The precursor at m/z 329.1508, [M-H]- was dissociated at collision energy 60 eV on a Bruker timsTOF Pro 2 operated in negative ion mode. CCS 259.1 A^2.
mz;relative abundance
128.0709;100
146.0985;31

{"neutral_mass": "330.1580", "formula": "C18H22N2O4", "fragments": "146.0985 C10H12N-, 128.0709 C6H10NO2-", "smiles": "Cc1ccc(N2CCC(C(=O)N3CCC(C)(C(=O)O)C3)C2=O)cc1"}
